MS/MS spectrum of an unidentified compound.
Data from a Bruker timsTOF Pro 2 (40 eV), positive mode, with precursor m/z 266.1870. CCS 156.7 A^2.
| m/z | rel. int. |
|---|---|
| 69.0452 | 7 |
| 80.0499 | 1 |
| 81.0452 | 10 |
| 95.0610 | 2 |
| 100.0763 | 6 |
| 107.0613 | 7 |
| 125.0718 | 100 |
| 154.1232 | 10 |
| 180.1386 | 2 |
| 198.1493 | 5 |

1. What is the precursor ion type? [M+H]+
2. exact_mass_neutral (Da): 265.1790
3. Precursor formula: C14H24N3O2+
4. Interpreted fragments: 198.1493 C11H20NO2+; 154.1232 C9H16NO+; 125.0718 C6H9N2O+; 107.0613 C6H7N2+; 100.0763 C5H10NO+; 81.0452 C4H5N2+; 69.0452 C3H5N2+
5. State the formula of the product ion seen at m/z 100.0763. C5H10NO+
6. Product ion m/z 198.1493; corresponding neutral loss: C3H4N2
7. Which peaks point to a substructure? 100.0763 = methylene-morpholinium
8. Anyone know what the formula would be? C14H23N3O2
9. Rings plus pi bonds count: 5
10. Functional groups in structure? alcohol; tertiary amine; morpholine; pyrazole
11. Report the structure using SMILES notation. OC(CN1CCOC2CCCCC21)Cn1cccn1
